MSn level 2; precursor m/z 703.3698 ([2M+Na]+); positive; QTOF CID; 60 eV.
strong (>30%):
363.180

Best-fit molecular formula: C19H24N4O2
Precursor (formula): C38H48N8NaO4+
What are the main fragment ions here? 363.180 C19H24N4NaO2+
